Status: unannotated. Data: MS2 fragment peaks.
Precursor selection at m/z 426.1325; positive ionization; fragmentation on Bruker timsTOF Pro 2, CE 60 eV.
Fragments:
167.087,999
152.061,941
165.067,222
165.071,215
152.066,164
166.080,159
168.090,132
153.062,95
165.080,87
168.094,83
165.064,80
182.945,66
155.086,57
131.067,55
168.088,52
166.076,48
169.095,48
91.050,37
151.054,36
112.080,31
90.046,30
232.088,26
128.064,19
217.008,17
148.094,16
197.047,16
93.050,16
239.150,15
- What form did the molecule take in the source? [M+Na]+
- Assigned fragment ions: 167.087 C13H11+; 166.080 C13H10+; 165.080 C9H11NO2+; 165.071 C13H9+
- Formula: C24H21NO5
- Compound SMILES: O=C(COC(=O)c1ccc2c(c1)OCCO2)NC(c1ccccc1)c1ccccc1
